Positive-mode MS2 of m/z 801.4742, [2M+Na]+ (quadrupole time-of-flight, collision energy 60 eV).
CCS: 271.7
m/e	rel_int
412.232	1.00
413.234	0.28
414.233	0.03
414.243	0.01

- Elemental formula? C20H31N5O3
- Which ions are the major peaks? 412.232 C20H31N5NaO3+
